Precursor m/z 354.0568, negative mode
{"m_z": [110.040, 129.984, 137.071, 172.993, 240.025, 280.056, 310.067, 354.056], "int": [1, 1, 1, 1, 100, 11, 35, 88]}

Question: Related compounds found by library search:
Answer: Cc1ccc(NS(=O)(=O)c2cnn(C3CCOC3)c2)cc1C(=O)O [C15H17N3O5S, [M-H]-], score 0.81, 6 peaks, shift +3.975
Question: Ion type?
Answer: [M-H]-
Question: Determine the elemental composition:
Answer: C14H14FN3O5S
Question: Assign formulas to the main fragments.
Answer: 310.067 C13H13FN3O3S-; 280.056 C12H11FN3O2S-; 240.025 C9H7FN3O2S-
Question: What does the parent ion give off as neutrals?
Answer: CO2 (carbon dioxide) to 310.067
Question: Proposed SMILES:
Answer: O=C(O)c1cc(NS(=O)(=O)c2cnn(C3CCOC3)c2)ccc1F
Question: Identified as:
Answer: 2-fluoro-5-[1-(oxolan-3-yl)-1H-pyrazole-4-sulfonamido]benzoic acid
Question: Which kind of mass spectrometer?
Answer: Bruker timsTOF Pro 2
Question: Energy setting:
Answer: 20 eV
Question: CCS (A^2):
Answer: 179.1
